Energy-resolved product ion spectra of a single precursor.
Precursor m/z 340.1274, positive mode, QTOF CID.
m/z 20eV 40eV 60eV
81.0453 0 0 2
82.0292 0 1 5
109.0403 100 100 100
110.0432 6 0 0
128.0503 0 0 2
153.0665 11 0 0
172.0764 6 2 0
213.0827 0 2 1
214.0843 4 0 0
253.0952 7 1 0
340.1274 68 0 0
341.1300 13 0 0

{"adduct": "[M+H]+", "fragments": "153.0665 C7H9N2O2+", "formula": "C16H16F3N3O2", "smiles": "c1ccc(C2CN(C(=O)c3cnn(C)c3)CCO2)c(C(F)(F)F)c1"}
